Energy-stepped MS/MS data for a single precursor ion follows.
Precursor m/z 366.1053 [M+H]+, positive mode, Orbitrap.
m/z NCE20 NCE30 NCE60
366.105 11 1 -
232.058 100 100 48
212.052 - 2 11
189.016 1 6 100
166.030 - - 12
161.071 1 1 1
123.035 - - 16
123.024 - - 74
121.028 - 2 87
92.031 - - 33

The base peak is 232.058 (C10H9F3NO2+) when the collision energy is low and 189.016 (C8H4F3O2+) when it is high.
Which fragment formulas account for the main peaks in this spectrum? 232.058 C10H9F3NO2+, 212.052 C10H8F2NO2+, 189.016 C8H4F3O2+, 166.030 C8H5FNO2+, 123.024 C7H4FO+, 121.028 C7H5O2+. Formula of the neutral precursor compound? C17H14F3N3O3. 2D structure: O=C(NCCn1cc(-c2ccco2)cn1)c1ccccc1OC(F)(F)F.
